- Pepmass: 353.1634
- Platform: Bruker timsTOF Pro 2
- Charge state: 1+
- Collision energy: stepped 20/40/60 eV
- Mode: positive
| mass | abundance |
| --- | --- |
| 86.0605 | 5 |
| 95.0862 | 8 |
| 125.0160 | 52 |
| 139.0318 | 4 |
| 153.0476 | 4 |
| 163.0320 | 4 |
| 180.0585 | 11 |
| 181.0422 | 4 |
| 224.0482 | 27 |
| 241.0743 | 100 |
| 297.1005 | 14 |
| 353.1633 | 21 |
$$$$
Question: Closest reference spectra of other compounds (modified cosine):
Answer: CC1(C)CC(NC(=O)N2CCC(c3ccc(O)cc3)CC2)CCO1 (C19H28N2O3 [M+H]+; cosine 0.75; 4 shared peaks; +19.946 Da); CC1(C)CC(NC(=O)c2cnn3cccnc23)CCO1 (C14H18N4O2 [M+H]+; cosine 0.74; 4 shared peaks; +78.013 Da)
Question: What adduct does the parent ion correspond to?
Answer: [M+H]+
Question: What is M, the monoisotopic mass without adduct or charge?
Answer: 352.1554
Question: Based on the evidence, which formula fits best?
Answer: C18H25ClN2O3
Question: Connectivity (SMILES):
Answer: CC1(C)CC(NC(=O)N2CCC(O)C2c2ccc(Cl)cc2)CCO1
